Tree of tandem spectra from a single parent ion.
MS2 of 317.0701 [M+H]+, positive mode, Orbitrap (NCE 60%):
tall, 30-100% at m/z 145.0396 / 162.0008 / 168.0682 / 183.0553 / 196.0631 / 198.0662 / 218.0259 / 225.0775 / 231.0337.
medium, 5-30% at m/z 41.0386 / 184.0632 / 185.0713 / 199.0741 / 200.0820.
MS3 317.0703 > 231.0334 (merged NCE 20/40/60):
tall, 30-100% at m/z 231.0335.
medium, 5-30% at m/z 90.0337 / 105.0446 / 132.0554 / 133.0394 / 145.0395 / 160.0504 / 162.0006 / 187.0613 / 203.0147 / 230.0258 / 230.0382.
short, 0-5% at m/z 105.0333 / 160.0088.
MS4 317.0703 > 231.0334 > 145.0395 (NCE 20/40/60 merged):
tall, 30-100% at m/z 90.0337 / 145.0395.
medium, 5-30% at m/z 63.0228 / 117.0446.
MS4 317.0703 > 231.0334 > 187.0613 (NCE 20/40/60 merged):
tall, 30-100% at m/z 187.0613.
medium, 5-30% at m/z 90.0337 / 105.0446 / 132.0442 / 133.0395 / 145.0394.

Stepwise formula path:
C14H13N4O3S+ -(C4H6O2)-> C10H7N4OS+ -(CS)-> C9H7N4O+
FORMULA: C14H12N4O3S
SMILES: C=CCn1c(=O)c2ccccc2n2c(SCC(=O)O)nnc12
